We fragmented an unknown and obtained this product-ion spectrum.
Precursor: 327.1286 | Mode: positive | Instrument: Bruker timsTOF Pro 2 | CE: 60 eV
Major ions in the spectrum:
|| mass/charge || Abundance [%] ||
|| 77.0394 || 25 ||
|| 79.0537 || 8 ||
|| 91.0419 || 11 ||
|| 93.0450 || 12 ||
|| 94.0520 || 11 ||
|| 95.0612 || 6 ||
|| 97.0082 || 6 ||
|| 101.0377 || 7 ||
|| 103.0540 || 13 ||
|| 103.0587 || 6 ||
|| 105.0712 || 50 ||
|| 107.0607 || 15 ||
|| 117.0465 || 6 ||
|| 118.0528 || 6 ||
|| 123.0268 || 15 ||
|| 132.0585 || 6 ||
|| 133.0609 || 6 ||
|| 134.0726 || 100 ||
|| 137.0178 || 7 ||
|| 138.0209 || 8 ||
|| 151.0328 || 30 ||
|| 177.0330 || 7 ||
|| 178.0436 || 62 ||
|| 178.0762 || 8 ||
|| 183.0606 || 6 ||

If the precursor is [M+H]+, then M = 327.1286 - 1.0073 = 326.1213 Da.
There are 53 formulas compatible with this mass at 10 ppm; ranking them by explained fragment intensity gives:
C17H18N4OS +3.7 ppm, 99%
C14H19FN4O2S +0.1 ppm, 97%
C15H23N2O2PS -1.4 ppm, 95%
C14H16F2N4O3 +7.0 ppm, 94%
Result: C17H18N4OS (+3.7 ppm, RDBE 11). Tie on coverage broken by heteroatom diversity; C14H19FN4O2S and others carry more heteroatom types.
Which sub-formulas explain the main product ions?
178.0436 C8H8N3S+, loss of C9H11NO
151.0328 C7H7N2S+, loss of C10H12N2O
134.0726 C7H8N3+, loss of C10H11NOS
107.0607 C6H7N2+, loss of C11H12N2OS
105.0712 C8H9+, loss of C9H10N4OS
103.0540 C8H7+, loss of C9H12N4OS
77.0394 C6H5+, loss of C11H14N4OS; phenyl
Fragmentation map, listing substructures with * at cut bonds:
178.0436 *CSc1nnc(C)c(C)c1C#N
151.0328 *CSc1nnc(C)c(C)c1*
134.0726 *c1nnc(C)c(C)c1C#N
107.0607 *c1nnc(C)c(C)c1*
Answer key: 2-[(4-cyano-5,6-dimethylpyridazin-3-yl)sulfanyl]-N-[(3-methylphenyl)methyl]acetamide (C17H18N4OS); SMILES Cc1cccc(CNC(=O)CSc2nnc(C)c(C)c2C#N)c1
